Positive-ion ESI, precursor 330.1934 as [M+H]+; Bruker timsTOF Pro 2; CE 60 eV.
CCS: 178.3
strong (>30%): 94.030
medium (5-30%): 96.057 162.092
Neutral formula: C17H23N5O2
Ion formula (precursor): C17H24N5O2+
Candidate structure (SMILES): COC1CC(c2ncn[nH]2)N(C(=O)c2cccn2C2CCCC2)C1
What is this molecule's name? 5-[(2S,4R)-1-(1-cyclopentyl-1H-pyrrole-2-carbonyl)-4-methoxypyrrolidin-2-yl]-1H-1,2,4-triazole
